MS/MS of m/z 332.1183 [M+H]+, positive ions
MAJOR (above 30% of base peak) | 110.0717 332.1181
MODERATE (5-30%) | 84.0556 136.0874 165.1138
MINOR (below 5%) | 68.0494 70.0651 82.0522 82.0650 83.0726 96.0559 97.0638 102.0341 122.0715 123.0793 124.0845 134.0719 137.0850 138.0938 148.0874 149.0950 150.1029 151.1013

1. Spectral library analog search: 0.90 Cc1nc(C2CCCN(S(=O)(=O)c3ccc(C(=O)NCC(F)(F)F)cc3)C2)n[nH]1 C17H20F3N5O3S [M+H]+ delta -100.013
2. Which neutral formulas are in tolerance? C16H23Cl2NO2 (+1.3 ppm), C15H17N5O2S (+2.2 ppm), C13H22N3O3PS (-2.8 ppm), C9H22ClN5O4S (+8.8 ppm), C13H16F3N5S (+9.6 ppm); 60 CHNOPSFCl formulas within 10 ppm
3. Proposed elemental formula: C15H17N5O2S
4. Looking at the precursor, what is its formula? C15H18N5O2S+
5. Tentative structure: Cc1nc(C2CCCN(S(=O)(=O)c3ccccc3C#N)C2)n[nH]1
6. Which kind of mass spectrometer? Bruker timsTOF Pro 2
7. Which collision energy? 20/40/60 eV combined
8. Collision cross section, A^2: 170.3
